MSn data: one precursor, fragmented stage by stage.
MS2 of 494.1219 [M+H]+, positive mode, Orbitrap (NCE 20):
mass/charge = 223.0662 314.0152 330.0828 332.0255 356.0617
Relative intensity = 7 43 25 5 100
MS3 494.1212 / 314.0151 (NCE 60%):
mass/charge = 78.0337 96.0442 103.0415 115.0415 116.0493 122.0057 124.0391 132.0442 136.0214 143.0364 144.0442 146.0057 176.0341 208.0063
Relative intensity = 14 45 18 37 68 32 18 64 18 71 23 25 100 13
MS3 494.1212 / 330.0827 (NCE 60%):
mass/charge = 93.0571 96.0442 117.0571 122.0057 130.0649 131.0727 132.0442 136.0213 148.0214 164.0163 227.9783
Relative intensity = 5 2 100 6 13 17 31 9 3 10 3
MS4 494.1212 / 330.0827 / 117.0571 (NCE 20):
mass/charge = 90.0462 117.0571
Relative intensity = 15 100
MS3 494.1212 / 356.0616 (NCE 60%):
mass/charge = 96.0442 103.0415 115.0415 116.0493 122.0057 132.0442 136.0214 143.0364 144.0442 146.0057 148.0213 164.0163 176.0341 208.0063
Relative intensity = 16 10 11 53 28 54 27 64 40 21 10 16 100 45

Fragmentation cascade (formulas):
C22H25FN3O5S2+, minus C10H13FN2 gives C12H12NO5S2+
C22H25FN3O5S2+, minus C8H5FN2O gives C14H20NO4S2+
C22H25FN3O5S2+, minus C7H7FN2 gives C15H18NO5S2+
- Give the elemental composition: C22H24FN3O5S2
- Annotated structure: CCCS(=O)(=O)c1c(S(=O)(=O)CCC)c2ccccn2c1C(=O)NN=Cc1cccc(F)c1
- Molecule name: N'-(3-fluorobenzylidene)-1,2-bis(propylsulfonyl)-3-indolizinecarbohydrazide
